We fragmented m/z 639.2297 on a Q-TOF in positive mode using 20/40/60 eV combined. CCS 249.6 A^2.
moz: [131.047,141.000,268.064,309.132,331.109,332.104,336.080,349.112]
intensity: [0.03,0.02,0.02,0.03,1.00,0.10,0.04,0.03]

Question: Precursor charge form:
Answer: [2M+Na]+
Question: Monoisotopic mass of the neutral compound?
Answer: 308.1195
Question: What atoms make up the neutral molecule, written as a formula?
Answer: C15H20N2O3S
Question: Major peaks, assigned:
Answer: 331.109 C15H20N2NaO3S+
Question: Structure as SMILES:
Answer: CC(C)(C#N)C(=O)Nc1ccc(S(=O)(=O)C(C)(C)C)cc1
Question: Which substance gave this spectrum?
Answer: 2-cyano-2,2-dimethyl-N-[4-(2-methylpropane-2-sulfonyl)phenyl]acetamide
